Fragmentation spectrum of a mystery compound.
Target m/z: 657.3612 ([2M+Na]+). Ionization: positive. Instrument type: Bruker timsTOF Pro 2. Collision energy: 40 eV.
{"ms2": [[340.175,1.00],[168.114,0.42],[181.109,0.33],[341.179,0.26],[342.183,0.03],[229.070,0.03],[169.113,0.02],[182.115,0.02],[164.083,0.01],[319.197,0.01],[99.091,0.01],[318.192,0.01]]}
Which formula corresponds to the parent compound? C16H23N5O2. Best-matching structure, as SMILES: C(NC(=O)NC1CCN(c2cnn(C)c2)C1=O)C1CC=CCC1.
